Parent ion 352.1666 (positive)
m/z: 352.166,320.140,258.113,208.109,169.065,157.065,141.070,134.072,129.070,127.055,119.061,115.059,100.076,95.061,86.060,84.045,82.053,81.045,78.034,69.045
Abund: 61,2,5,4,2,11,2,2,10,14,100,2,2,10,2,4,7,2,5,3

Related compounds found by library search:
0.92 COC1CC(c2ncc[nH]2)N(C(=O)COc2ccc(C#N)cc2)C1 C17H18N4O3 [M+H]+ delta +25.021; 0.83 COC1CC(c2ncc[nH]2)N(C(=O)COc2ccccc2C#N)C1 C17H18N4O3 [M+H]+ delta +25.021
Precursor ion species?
[M+H]+
Candidate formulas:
C9H24ClF2N7O3 (-1.1 ppm), C20H21N3O3 (+2.9 ppm), C14H23F2N3O5 (-3.6 ppm); 52 CHNOPSFCl formulas within 10 ppm
Best-fit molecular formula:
C20H21N3O3
Exercise: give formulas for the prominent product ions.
157.065 C11H9O+; 129.070 C10H9+; 127.055 C10H7+; 119.061 C7H7N2+; 95.061 C5H7N2+
To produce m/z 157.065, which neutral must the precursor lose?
C9H13N3O2
Can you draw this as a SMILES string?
COC1CC(c2ncc[nH]2)N(C(=O)COc2ccc3ccccc3c2)C1
Which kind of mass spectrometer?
Bruker timsTOF Pro 2
CE:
stepped 20/40/60 eV
Collision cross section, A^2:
177.4
